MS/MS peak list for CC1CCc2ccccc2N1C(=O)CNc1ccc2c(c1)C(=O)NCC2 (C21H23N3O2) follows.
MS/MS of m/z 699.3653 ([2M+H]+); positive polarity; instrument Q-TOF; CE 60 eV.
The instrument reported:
over 30%:
175.087, 148.113
5 to 30%:
106.065
